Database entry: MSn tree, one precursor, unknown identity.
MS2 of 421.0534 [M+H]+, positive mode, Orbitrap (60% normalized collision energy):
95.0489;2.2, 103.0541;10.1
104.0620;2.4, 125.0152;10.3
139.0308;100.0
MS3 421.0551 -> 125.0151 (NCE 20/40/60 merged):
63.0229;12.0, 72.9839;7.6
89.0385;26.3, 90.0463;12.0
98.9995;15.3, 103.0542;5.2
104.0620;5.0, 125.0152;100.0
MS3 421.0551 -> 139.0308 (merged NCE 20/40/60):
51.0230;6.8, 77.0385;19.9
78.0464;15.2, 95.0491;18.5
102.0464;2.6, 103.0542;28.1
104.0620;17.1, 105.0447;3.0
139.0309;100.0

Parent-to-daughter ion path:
C20H19Cl2N2O2S+ -(C13H13ClN2O2S)-> C7H6Cl+
C20H19Cl2N2O2S+ -(C12H11ClN2O2S)-> C8H8Cl+
1. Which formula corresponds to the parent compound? C20H18Cl2N2O2S
2. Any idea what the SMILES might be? Clc1ccc(CN(Cc2ccc(Cl)cc2)Cc2ccc([N+](=O)[O-])s2)c(C)c1
